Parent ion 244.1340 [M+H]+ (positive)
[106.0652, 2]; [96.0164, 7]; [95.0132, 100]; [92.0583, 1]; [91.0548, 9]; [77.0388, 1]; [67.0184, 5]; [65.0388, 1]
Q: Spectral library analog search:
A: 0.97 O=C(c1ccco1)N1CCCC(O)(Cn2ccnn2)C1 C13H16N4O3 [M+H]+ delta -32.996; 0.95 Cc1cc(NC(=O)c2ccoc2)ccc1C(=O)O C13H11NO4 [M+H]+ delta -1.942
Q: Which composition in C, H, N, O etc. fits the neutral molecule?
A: C15H17NO2
Q: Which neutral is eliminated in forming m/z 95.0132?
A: C10H15N
Q: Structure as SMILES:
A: Cc1cccc(C(C)C)c1NC(=O)c1ccoc1
Q: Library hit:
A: N-[2-methyl-6-(propan-2-yl)phenyl]furan-3-carboxamide
Q: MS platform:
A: Bruker timsTOF Pro 2
Q: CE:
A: 60 eV
Q: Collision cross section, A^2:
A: 154.3
